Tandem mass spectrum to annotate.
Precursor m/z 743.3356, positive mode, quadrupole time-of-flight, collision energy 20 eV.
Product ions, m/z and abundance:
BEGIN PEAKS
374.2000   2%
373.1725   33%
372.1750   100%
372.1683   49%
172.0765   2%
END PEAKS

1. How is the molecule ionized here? [2M+H]+
2. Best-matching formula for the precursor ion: C46H43N6O4+
3. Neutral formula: C23H21N3O2
4. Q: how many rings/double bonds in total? 15
5. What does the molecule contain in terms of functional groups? amide; benzene ring; pyrimidine
6. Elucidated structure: CC(C)c1ccc2nc(CC(=O)Nc3cccc4ccccc34)[nH]c(=O)c2c1
